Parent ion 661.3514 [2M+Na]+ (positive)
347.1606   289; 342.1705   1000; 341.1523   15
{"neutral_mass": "319.1808", "formula": "C16H22FN5O", "fragments": "342.1705 C16H22FN5NaO+", "instrument": "Bruker timsTOF Pro 2", "collision_energy": "20 eV", "ccs": "243.9"}
